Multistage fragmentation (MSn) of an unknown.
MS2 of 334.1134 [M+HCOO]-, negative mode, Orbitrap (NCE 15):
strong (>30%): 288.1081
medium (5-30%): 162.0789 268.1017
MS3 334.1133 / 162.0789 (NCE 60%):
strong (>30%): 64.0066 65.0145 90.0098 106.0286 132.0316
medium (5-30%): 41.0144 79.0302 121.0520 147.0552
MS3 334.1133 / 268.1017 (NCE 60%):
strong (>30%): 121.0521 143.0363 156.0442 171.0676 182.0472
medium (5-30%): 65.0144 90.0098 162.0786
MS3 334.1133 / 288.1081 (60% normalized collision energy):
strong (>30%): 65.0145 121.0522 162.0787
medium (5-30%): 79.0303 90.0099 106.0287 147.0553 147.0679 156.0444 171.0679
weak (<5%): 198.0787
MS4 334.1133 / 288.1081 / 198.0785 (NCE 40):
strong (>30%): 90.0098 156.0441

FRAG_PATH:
C12H15F3N5O3-, minus C5H7F3O3 gives C7H8N5-
C12H15F3N5O3-, minus CH3FO2 gives C11H12F2N5O-
C12H15F3N5O3-, minus CH2O2 gives C11H13F3N5O-
{"formula": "C11H14F3N5O", "smiles": "Cc1nc(NC(CO)CC(F)(F)F)c2cnn(C)c2n1"}
